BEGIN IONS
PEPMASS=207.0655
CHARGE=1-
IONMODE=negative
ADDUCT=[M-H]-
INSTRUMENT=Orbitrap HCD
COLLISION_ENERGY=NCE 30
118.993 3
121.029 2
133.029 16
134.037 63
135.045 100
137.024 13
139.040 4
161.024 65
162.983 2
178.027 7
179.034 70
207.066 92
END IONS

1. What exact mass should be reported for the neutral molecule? 208.0736
2. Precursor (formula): C11H11O4-
3. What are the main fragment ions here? 179.034 C9H7O4-; 161.024 C9H5O3-; 135.045 C8H7O2-
4. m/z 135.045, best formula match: C8H7O2-
5. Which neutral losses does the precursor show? C2H4 (ethylene) to 179.034; C2H6O (ethanol) to 161.024
6. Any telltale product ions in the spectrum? 179.034 = caffeate
7. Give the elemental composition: C11H12O4
8. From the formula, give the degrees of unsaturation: 6
9. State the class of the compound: Cinnamic acids and derivatives / Hydroxycinnamic acids and derivatives
10. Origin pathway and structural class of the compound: Shikimates and Phenylpropanoids / Phenylpropanoids (C6-C3) / Cinnamic acids and derivatives
11. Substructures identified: ester, phenol, benzene ring
12. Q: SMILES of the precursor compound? c1(C=CC(=O)OCC)ccc(O)c(O)c1
13. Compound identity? Ethyl caffeate
14. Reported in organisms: Solanum melongena, Vincetoxicum shaanxiense, Ligularia veitchiana and 13 more
